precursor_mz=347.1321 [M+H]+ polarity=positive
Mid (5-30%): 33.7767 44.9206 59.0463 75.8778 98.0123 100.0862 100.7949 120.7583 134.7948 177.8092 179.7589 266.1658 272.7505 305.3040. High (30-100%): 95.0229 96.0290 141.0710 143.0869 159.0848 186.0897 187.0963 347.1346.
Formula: C17H16F2N4O2
Smiles: FC(F)n1nccc1-c1nc(C2(c3ccccc3)CCOCC2)no1
Instrument: Bruker timsTOF Pro 2
Collision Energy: 20/40/60 eV combined
Ccs: 167.4
